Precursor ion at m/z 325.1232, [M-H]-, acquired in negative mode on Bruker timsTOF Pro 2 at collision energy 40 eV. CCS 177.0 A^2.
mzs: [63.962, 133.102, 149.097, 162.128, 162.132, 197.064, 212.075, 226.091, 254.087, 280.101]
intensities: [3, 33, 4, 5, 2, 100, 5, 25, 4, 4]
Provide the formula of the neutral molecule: C15H22N2O4S. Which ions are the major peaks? 226.091 C11H16NO2S-, 197.064 C10H13O2S-, 133.102 C10H13-. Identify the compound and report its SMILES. CCC(C)c1ccc(S(=O)(=O)N2CCC(O)(C(N)=O)C2)cc1.
